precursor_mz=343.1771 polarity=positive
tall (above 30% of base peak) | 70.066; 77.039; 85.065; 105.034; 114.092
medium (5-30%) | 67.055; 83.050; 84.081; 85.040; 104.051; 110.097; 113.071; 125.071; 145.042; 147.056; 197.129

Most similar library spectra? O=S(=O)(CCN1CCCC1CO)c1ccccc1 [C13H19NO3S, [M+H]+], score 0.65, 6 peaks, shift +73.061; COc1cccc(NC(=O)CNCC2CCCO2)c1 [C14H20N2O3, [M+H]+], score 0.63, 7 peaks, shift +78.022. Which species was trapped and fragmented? [M+H]+. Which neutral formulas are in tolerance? C18H22N4O3 (+1.8 ppm), C14H30O7S (-4.1 ppm), C13H23ClN8O (+4.4 ppm), C11H27N4O6P (+8.8 ppm); 48 CHNOPSFCl formulas within 10 ppm. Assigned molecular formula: C18H22N4O3. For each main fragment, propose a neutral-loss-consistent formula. 147.056 C8H7N2O+, 114.092 C6H12NO+, 113.071 C5H9N2O+, 110.097 C7H12N+, 85.065 C5H9O+, 84.081 C5H10N+, 77.039 C6H5+, 70.066 C4H8N+. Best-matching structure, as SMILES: O=C(NCC1CCN1C1CCOCC1)c1nnc(-c2ccccc2)o1. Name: N-{[1-(oxan-4-yl)azetidin-2-yl]methyl}-5-phenyl-1,3,4-oxadiazole-2-carboxamide. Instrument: Bruker timsTOF Pro 2. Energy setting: 60 eV. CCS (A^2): 188.6.
